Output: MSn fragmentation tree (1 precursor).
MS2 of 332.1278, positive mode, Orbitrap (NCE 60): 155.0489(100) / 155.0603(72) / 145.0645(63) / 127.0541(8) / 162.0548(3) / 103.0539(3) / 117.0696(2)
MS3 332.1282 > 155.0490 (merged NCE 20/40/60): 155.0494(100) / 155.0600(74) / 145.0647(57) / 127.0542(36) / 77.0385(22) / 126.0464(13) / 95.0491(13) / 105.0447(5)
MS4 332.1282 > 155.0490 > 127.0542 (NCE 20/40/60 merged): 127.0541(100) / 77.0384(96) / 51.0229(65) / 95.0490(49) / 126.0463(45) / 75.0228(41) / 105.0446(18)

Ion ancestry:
C21H18NO3+ -(C10H11NO2)-> C11H7O+ -(CO)-> C10H7+
Precursor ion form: [M+H]+
State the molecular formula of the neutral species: C21H17NO3
Write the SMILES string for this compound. C1(=O)N(C)c2ccccc2C1(O)CC(=O)c1cccc2ccccc12
